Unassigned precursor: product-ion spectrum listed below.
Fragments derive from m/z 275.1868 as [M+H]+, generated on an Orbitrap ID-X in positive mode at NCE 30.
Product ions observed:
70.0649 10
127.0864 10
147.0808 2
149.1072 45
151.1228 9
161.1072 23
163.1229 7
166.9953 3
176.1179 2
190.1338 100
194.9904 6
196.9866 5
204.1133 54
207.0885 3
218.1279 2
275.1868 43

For [M+H]+ the neutral molecule weighs 275.1868 - 1.0073 = 274.1795.
Mass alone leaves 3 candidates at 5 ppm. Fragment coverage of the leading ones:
C15H22N4O +0.6 ppm, 94%
C15H30S2 +2.3 ppm, 0%
C12H23FN4O2 -3.6 ppm, 10%
Formula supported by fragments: C15H22N4O, +0.6 ppm, RDBE 7.
MS2 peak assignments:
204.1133 C11H14N3O+, loss of C4H9N
190.1338 C11H16N3+, loss of C4H7NO
161.1072 C10H13N2+, loss of C5H10N2O
151.1228 C9H15N2+, loss of C6H8N2O
149.1072 C9H13N2+, loss of C6H10N2O
127.0864 C6H11N2O+, loss of C9H12N2
70.0649 C4H8N+, loss of C11H15N3O
Substructures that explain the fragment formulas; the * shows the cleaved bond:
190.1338 *CN1CCc2ccnc(N(C)C)c2C1
161.1072 *CCc1ccnc(N(C)C)c1C*
With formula C15H22N4O, the structure that explains the spectrum is C(=C)CNC(=O)CN1CCc2ccnc(N(C)C)c2C1.
